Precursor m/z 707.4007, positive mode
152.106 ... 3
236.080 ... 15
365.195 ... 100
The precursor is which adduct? [2M+Na]+
Formula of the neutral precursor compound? C19H26N4O2
Label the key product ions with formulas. 365.195 C19H26N4NaO2+; 236.080 C12H11N3NaO+
Write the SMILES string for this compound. COC1CN(C(=O)NC(C)c2ccccc2-n2cccn2)CCC1C
Instrument: Bruker timsTOF Pro 2
Energy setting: 60 eV
Collision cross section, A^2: 257.1
